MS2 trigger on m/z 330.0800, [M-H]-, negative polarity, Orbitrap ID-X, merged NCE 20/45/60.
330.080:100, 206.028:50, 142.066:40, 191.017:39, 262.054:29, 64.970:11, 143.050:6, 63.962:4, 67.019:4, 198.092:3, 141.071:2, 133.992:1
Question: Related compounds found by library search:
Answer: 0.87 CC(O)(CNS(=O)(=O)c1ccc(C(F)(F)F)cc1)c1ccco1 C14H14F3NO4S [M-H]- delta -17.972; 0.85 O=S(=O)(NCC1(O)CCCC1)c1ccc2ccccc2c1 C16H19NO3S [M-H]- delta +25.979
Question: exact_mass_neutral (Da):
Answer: 331.0878
Question: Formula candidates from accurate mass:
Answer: C11H18N5O3PS (+1.4 ppm), C17H17NO4S (-1.7 ppm), C11H20Cl2FN3O3 (+2.1 ppm); 35 CHNOPSFCl formulas within 5 ppm
Question: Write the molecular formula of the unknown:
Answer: C17H17NO4S
Question: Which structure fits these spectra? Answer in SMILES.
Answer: CC(O)(CNS(=O)(=O)c1cccc2ccccc12)c1ccco1
